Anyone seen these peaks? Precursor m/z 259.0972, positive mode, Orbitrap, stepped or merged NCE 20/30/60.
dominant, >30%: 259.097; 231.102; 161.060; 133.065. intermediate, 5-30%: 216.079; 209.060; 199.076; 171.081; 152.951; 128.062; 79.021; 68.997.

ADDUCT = [M+H]+
NEUTRAL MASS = 258.0892
FORMULA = C15H14O4
CLASS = Kavalactones
NP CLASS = Shikimates and Phenylpropanoids; Styrylpyrones
GROUPS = methoxy; benzene ring
SMILES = COc1ccc(C=Cc2cc(OC)cc(=O)o2)cc1
NAME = Yangonin
MAIN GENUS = Piper
